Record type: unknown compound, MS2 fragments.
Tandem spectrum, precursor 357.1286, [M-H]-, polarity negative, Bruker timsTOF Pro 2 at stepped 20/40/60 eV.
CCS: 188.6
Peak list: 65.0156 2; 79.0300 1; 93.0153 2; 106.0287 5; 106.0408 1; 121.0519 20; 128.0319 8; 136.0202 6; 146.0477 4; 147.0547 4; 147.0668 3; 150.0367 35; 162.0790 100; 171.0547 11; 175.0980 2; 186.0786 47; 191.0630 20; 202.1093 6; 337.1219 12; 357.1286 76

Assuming [M-H]-, subtracting the adduct gives 357.1286 + 1.0073 = 358.1359 Da for the neutral.
Candidates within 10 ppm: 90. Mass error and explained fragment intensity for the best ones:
C16H23FN2O4S -1.1 ppm, 100%
C17H16F2N6O +1.4 ppm, 100%
C14H17F3N6O2 -1.8 ppm, 100%
On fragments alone C17H16F2N6O and C14H17F3N6O2 are a draw. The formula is C17H16F2N6O (+1.4 ppm, RDBE 12).
Interpretation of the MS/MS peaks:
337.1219 C17H14FN6O-, loss of hydrogen fluoride (FH)
191.0630 C10H8FN2O-, loss of C7H7FN4
186.0786 C9H8N5-, loss of C8H7F2NO
171.0547 C10H7N2O-, loss of C7H8F2N4
162.0790 C7H8N5-, loss of C10H7F2NO
150.0367 C8H5FNO-, loss of C9H10FN5
128.0319 C6H4F2N-, loss of C11H11N5O
Which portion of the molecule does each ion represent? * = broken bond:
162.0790 *Nc1nc(C)nc2c1cnn2C
128.0319 *N(*)c1c(F)cccc1F
The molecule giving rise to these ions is Cc1nc(NC2CC(=O)N(c3c(F)cccc3F)C2)c2cnn(C)c2n1 (C17H16F2N6O).
